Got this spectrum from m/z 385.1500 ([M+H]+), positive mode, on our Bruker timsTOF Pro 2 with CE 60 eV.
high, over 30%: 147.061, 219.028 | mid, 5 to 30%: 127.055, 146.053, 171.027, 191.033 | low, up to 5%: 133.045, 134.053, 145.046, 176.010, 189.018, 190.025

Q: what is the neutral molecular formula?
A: C20H21FN4OS
Q: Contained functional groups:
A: amide, aniline nitrogen, benzene ring, piperazine, thiophene, pyrazole, aryl fluoride
Q: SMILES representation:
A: Cc1sc(C(=O)N2CCN(c3cnn(C)c3)CC2)cc1-c1ccc(F)cc1
